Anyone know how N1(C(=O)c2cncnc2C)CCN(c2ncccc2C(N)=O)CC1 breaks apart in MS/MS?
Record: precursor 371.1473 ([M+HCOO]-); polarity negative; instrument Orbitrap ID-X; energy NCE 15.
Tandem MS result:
44.998  100% | 325.142  39% <C16H17N6O2->
